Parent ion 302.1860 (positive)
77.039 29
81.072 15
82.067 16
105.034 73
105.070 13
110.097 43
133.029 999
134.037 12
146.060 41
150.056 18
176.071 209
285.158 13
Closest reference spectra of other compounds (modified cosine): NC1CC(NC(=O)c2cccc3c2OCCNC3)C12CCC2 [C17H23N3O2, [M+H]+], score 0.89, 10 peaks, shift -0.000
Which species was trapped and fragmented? [M+H]+
Formula: C17H23N3O2
Precursor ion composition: C17H24N3O2+
Main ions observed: 176.071 C10H10NO2+, 133.029 C8H5O2+, 105.034 C7H5O+
m/z 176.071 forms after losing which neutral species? C7H14N2
Any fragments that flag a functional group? 105.034 = benzoyl, 77.039 = phenyl
Can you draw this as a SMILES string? O=C(NC1CCNC12CCC2)c1cccc2c1OCCNC2
Instrument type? Bruker timsTOF Pro 2
Collision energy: 40 eV
CCS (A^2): 175.6
